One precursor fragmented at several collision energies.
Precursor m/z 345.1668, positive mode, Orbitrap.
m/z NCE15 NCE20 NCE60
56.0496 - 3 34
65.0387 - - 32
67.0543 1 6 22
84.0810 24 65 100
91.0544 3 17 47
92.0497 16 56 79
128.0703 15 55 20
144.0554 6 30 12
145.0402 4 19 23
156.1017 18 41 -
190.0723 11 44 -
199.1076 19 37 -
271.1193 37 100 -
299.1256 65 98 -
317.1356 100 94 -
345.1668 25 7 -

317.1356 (C14H17N6O3+) is most intense at low collision energy but is overtaken by 84.0810 (C5H10N+) at high collision energy.
1. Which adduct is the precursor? [M+H]+
2. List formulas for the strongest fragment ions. 317.1356 C14H17N6O3+; 299.1256 C14H15N6O2+; 199.1076 C9H15N2O3+; 190.0723 C8H8N5O+; 156.1017 C8H14NO2+; 145.0402 C8H5N2O+; 128.0703 C6H10NO2+; 92.0497 C6H6N+
3. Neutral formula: C16H20N6O3
4. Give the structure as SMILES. CCOC(=O)N1CCC(NC(=O)c2nnn(-c3ccccc3)n2)CC1
